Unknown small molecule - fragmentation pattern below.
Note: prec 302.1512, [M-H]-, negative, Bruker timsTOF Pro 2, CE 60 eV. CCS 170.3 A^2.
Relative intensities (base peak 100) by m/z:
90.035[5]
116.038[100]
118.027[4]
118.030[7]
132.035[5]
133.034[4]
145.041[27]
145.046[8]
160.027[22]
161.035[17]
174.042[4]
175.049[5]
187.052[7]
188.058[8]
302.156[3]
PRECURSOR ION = C16H20N3O3-
FORMULA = C16H21N3O3
RDBE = 8
SMILES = O=c1c2ccccc2nc(NCC2CCCCO2)n1CCO
